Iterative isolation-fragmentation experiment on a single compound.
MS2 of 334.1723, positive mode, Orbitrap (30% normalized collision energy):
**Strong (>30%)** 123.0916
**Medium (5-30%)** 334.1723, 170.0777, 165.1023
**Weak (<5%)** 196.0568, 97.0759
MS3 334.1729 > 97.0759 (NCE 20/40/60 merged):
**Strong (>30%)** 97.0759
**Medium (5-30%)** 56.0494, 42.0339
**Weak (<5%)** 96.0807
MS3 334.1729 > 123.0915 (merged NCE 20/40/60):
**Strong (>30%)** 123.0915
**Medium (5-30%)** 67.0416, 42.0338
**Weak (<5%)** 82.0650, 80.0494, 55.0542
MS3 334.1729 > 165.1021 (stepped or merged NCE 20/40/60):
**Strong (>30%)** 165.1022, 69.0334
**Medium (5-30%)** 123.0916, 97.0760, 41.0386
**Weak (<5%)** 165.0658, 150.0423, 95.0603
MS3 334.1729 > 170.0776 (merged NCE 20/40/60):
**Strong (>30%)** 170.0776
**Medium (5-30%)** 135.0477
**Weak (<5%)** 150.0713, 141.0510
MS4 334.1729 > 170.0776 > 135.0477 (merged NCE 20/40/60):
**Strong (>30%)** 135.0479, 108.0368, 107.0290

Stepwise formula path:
C18H22F2N3O+ -(C13H13F2NO)-> C5H9N2+
C18H22F2N3O+ -(C11H11F2NO)-> C7H11N2+
C18H22F2N3O+ -(C9H9F2N)-> C9H13N2O+
C18H22F2N3O+ -(C9H12N2O)-> C9H10F2N+ -(CH4F)-> C8H6FN+
Question: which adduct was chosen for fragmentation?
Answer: [M+H]+
Question: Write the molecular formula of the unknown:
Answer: C18H21F2N3O
Question: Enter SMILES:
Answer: Cc1n[nH]c(C)c1C(C)CC(=O)N1CCc2c(F)ccc(F)c2C1
